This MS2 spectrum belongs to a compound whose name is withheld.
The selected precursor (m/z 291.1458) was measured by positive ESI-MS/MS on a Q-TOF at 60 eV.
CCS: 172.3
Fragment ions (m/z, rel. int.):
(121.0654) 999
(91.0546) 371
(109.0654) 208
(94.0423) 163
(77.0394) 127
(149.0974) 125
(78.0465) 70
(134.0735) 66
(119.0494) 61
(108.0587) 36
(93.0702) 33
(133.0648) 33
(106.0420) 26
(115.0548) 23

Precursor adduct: [M+H]+
Write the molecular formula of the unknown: C14H18N4O3
SMILES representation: COc1ccc(C(C)(C)C(=O)NCc2n[nH]c(=O)[nH]2)cc1
